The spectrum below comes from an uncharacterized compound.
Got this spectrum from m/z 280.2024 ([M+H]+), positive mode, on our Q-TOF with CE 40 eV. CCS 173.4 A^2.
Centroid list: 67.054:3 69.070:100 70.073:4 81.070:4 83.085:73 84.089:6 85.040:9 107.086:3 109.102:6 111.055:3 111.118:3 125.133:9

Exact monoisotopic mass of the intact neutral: 279.1947
Calculated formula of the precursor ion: C15H26N3O2+
Which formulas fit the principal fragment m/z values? 125.133 C9H17+; 111.118 C8H15+; 109.102 C8H13+; 85.040 C3H5N2O+; 83.085 C6H11+; 81.070 C6H9+; 69.070 C5H9+; 67.054 C5H7+
Give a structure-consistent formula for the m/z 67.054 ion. C5H7+
Which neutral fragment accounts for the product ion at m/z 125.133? C6H9N3O2
Suggest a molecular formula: C15H25N3O2
rdbe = 5
Substructures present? amide
Connectivity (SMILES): C(C)(NC(=O)CC1CCC(C)(C)CC1)c1nc(C)no1
Which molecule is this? 2-(4,4-dimethylcyclohexyl)-N-[1-(3-methyl-1,2,4-oxadiazol-5-yl)ethyl]acetamide
